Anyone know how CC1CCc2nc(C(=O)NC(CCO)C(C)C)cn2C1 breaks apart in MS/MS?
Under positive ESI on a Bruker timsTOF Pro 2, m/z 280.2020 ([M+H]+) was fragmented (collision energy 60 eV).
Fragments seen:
Small peaks: 106.0405 [C5H4N3+]	66.0341	80.0497 [C5H6N+]
Mid-size peaks: 121.0766 [C7H9N2+]	80.0370 [C4H4N2+]	93.0450 [C5H5N2+]	79.0294 [C4H3N2+]	135.0558 [C7H7N2O+]	135.0923 [C8H11N2+]	106.0527 [C6H6N2+]	120.0677 [C7H8N2+]	119.0611 [C7H7N2+]	108.0812 [C7H10N+]
Big peaks: 163.0875 [C9H11N2O+]	121.0403 [C6H5N2O+]	107.0245 [C5H3N2O+]
CCS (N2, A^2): 172.0
